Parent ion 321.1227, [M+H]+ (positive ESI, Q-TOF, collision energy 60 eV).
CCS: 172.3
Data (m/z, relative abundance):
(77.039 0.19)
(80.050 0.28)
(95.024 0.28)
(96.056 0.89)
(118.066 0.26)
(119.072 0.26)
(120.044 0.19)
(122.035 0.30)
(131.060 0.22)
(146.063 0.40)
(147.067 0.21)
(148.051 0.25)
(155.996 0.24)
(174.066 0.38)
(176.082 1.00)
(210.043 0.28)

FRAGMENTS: 210.043 C9H9ClN3O+, 176.082 C9H10N3O+, 174.066 C9H8N3O+, 122.035 C5H4N3O+, 96.056 C4H6N3+
FORMULA: C14H17ClN6O
GROUPS: aniline nitrogen, piperidine, aryl chloride
SMILES: O=c1[nH]ncc(N2CCC(c3nncn3C3CC3)CC2)c1Cl
